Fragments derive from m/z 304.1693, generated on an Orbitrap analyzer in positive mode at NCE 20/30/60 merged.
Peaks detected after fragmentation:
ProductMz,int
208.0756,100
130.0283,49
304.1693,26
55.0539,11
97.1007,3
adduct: [M+H-H2O]+
candidate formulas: C21H23NO2 (-0.9 ppm), C12H25FN5O2P (-1.3 ppm), C13H25ClFN5O (-1.8 ppm), C16H23F4NO (+3.1 ppm); 14 CHNOPSFCl formulas within 5 ppm
formula: C21H23NO2
smiles: CC1CCC(N2C(=O)c3ccccc3C2(O)c2ccccc2)CC1
